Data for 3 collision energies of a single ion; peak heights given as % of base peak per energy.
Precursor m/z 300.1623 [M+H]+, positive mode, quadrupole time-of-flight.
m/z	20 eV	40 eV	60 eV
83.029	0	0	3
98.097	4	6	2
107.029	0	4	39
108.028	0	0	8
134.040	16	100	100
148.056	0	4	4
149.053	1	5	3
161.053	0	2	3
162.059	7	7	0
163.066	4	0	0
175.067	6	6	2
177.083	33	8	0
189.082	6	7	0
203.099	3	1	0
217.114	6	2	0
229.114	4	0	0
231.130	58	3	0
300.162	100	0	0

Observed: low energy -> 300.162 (C16H19FN5+) base peak; high energy -> 134.040 (C8H5FN+) base peak.
Question: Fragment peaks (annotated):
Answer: 231.130 C14H16FN2+, 177.083 C10H10FN2+, 134.040 C8H5FN+, 107.029 C7H4F+
Question: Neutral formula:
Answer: C16H18FN5
Question: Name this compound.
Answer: 5-fluoro-2-({3-[(1H-1,2,3-triazol-1-yl)methyl]piperidin-1-yl}methyl)benzonitrile
Question: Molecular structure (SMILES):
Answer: N#Cc1cc(F)ccc1CN1CCCC(Cn2ccnn2)C1
